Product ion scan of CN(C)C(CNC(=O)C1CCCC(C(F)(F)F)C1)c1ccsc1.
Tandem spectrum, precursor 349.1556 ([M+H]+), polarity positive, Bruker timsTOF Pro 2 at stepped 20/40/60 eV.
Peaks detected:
> 30 %: 126.038 131.067 304.099
5–30 %: 93.058 99.027 109.045 111.061 151.074 349.156
≤ 5 %: 91.055 97.011 179.069
CCS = 182.1
